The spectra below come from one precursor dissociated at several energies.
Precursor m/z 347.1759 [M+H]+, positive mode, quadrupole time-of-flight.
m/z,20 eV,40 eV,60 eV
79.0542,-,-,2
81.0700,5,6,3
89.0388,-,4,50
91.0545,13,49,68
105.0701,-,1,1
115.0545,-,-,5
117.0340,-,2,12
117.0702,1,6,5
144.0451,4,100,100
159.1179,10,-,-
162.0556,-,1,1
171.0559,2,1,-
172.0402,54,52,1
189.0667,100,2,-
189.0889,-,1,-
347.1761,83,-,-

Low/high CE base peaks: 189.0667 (C10H9N2O2+) / 144.0451 (C9H6NO+).
{"formula": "C22H22N2O2", "smiles": "O=C(NC1CCCC(c2ccccc2)C1)c1cc2ccccc2c(=O)[nH]1"}
